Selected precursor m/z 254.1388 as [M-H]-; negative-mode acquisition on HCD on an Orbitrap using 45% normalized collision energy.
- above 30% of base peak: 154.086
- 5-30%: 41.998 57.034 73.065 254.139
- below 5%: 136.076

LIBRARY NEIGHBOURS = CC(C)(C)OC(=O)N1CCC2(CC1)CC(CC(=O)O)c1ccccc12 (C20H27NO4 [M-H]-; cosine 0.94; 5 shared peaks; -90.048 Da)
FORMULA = C13H21NO4
FRAGMENTS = 73.065 C4H9O-; 57.034 C3H5O-; 41.998 CNO-
DIAGNOSTIC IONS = 41.998 = cyanate
SMILES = CC(C)(C)OC(=O)N1CC2CCCC2(C(=O)O)C1
